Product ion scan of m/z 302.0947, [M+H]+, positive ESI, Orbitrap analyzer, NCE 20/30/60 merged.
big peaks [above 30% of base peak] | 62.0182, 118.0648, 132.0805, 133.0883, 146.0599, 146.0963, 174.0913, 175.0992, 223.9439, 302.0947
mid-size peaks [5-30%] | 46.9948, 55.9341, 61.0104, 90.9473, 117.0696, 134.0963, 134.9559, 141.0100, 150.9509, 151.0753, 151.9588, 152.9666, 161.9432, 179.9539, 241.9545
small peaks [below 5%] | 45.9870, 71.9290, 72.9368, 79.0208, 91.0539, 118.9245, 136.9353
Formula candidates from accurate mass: C17H16ClNO2 (+1.6 ppm), C8H12FN9OS (+1.6 ppm), C15H15N3O2S (-3.6 ppm), C12H17Cl2N5 (+4.4 ppm), C13H14F3N3S (+4.6 ppm); 21 CHNOPSFCl formulas within 5 ppm. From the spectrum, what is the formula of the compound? C17H16ClNO2. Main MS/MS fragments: 174.0913 C11H12NO+, 146.0599 C9H8NO+, 133.0883 C9H11N+, 132.0805 C9H10N+, 118.0648 C8H8N+. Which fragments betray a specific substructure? 91.0539 = benzyl/tropylium. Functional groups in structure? amide; benzene ring; aryl chloride. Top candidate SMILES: O=C(COc1ccccc1Cl)N1CCCc2ccccc21.
